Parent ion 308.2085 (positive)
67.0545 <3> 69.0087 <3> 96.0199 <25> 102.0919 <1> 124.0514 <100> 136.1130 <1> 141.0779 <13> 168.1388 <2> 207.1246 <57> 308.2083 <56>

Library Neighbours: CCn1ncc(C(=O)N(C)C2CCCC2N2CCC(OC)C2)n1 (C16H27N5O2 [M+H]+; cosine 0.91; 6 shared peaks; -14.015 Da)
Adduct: [M+H]+
Candidate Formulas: C15H25N5O2 (+1.3 ppm), C13H30N3O3P (-4.1 ppm), C14H30ClN3O2 (-4.7 ppm), C12H29N5O2S (-9.7 ppm); 9 CHNOPSFCl formulas within 10 ppm
Formula: C15H25N5O2
Rdbe: 6
Smiles: C(C)n1ncc(C(=O)NC2CCCC2N2CCC(OC)C2)n1
Instrument: Bruker timsTOF Pro 2
Collision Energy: 20/40/60 eV combined
Ccs: 175.3
